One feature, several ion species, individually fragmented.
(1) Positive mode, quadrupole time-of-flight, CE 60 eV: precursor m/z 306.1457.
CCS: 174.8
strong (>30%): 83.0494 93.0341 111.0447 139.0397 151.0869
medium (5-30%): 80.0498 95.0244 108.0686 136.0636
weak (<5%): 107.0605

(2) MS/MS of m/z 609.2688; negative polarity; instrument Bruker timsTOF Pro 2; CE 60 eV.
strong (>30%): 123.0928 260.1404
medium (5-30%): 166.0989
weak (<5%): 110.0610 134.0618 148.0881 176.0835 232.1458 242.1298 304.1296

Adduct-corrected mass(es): 305.1384 from 306.1457 as [M+H]+, 305.1380 from 609.2688 as [2M-H]-.
Question: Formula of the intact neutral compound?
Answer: C15H19N3O4
Question: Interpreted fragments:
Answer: from the [M+H]+ precursor, 151.0869 C8H11N2O+, 139.0397 C7H7O3+, 111.0447 C6H7O2+, 93.0341 C6H5O+, 83.0494 C5H7O+
Question: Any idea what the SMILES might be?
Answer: Cc1cc(CNC(=O)c2cc(C(C)(C)C)n[nH]2)oc1C(=O)O
